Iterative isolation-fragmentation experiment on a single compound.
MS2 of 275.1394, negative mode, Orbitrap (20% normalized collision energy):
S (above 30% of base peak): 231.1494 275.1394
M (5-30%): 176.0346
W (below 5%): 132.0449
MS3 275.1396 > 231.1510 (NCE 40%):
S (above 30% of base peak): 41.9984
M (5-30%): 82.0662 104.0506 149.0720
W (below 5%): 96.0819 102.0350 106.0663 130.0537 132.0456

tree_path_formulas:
C15H19N2O3- -(CO2)-> C14H19N2O-
Ion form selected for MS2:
[M-H]-
What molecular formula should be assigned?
C15H20N2O3
What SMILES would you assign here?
CC1(C)CCCN1C(=O)NCc1cccc(C(=O)O)c1
